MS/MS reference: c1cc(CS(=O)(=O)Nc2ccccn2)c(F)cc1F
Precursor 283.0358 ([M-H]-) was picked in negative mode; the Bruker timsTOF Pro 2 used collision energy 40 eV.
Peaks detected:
[187.0674,112]
[185.0529,21]
[93.0451,34]
[92.0377,154]
[91.0301,999]
